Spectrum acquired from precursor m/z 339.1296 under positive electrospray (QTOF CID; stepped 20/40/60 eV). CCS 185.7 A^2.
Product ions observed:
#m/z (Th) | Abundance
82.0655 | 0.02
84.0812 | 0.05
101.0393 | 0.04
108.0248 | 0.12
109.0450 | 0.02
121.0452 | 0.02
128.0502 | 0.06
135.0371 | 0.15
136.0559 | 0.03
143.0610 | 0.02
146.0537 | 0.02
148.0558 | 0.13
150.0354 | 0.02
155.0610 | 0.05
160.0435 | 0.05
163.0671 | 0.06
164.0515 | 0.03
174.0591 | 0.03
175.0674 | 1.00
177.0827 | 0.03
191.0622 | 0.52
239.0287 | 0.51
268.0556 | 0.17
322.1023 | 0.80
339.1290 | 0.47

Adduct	[M+H]+
Formula	C15H19FN4O2S
Smiles	Cc1cnn(-c2ccc(S(=O)(=O)N3CCCC3CN)cc2F)c1
